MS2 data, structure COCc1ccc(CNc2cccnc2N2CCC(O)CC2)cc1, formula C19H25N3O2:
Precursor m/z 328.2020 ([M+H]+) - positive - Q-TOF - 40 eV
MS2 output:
**TALL, over 30%** 105.0704 [C8H9+] 121.0765 [C7H9N2+] 135.0810 [C9H11O+]
**MEDIUM, 5 to 30%** 79.0541 [C6H7+] 91.0547 [C7H7+] 103.0546 [C8H7+] 119.0509 [C8H7O+] 120.0569 [C6H6N3+] 122.0751 [C8H10O+] 134.0719 [C7H8N3+] 148.0878 [C8H10N3+] 157.0768 [C10H9N2+] 158.0843 [C10H10N2+] 174.1032 [C10H12N3+]
**SHORT, up to 5%** 100.0761 [C5H10NO+] 107.0863 [C8H11+]
